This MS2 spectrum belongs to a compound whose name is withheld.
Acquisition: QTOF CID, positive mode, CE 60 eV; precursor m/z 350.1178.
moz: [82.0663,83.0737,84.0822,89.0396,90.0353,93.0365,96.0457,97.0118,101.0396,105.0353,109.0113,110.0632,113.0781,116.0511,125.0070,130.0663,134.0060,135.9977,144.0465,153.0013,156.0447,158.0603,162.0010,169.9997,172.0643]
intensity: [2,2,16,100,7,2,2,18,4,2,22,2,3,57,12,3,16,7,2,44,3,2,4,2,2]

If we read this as [M+H]+, the neutral should be 350.1178 - 1.0073 = 349.1105 Da.
88 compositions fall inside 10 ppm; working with C16H19N3O4S (+2.6 ppm; RDBE 9).
Working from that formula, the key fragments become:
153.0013 C7H5O2S+, loss of C9H15N3O2
134.0060 C7H4NS+, loss of C9H16N2O4
116.0511 C8H6N+, loss of C8H14N2O4S
97.0118 C5H5S+, loss of C11H15N3O4
84.0822 C5H10N+, loss of C11H10N2O4S; tetrahydropyridinium (piperidine type)
Substructure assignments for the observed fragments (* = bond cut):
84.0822 *C1CCCN(*)C1
Annotation: CNC(=O)C1CCCN(S(=O)(=O)c2ccccc2-c2ccno2)C1, C16H19N3O4S
